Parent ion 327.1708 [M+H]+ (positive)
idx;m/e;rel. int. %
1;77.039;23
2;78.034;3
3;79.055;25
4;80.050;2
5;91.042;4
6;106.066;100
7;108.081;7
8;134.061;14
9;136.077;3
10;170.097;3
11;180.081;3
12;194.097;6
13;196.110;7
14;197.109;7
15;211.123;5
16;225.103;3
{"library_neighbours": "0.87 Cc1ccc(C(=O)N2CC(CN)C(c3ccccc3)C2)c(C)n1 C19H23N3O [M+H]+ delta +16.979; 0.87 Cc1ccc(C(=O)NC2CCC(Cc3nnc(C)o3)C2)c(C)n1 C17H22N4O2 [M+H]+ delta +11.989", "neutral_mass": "326.1630", "formula": "C19H22N2O3", "diagnostic_ions": "77.039 = phenyl", "smiles": "COC(=O)CCN(C(=O)c1ccc(C)nc1C)c1ccccc1C", "instrument": "Bruker timsTOF Pro 2", "collision_energy": "60 eV", "ccs": "175.4"}
